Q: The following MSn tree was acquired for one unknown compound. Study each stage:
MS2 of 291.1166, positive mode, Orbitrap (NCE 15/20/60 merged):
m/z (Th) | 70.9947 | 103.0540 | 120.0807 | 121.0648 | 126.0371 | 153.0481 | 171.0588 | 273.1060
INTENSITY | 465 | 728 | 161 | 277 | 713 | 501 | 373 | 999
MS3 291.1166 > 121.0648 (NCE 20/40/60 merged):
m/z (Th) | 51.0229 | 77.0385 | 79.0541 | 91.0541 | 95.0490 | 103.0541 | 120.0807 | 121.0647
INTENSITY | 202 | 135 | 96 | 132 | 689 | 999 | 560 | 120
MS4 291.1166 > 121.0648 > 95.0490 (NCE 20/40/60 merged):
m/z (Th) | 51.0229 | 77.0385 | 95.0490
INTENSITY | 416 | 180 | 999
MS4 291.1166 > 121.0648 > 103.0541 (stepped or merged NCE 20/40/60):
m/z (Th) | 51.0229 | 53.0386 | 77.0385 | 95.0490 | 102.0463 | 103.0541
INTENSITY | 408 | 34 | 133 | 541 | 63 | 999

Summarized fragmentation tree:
C15H19N2O2S+ -(C7H10N2OS)-> C8H9O+ -(C2H2)-> C6H7O+
C15H19N2O2S+ -(C7H10N2OS)-> C8H9O+ -(H2O)-> C8H7+
In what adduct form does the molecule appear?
[M+H]+
Composition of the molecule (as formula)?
C15H18N2O2S
Structure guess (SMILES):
CCc1nc(CC(=O)NC(CO)c2ccccc2)cs1
